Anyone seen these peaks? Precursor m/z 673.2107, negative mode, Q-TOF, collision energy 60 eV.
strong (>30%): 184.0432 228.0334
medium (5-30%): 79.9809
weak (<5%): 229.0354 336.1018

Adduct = [2M-H]-
Neutral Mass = 337.1096
Formula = C15H19N3O4S
Smiles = C(NS(=O)(=O)c1cc(C(=O)O)cc(C)c1C)c1cc(CC)n[nH]1
